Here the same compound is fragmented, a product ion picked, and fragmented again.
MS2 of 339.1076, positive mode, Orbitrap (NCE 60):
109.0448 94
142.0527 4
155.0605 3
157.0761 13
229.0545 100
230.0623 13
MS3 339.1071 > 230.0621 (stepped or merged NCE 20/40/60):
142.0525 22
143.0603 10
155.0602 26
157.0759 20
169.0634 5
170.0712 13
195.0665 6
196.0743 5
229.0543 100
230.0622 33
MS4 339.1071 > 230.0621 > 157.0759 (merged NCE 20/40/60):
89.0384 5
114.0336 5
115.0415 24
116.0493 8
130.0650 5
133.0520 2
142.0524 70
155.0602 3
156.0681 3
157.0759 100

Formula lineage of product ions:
C18H16FN4S+ -(C7H6F)-> C11H10N4S+
Adduct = [M+H]+
Formula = C18H15FN4S
Smiles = Cn1c(SCc2ccc(F)cc2)nnc1-c1c[nH]c2ccccc12
